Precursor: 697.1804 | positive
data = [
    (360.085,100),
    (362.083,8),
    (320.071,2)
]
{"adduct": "[2M+Na]+", "formula": "C17H17F2NO2S", "instrument": "Bruker timsTOF Pro 2", "collision_energy": "20/40/60 eV combined", "ccs": "262.8"}
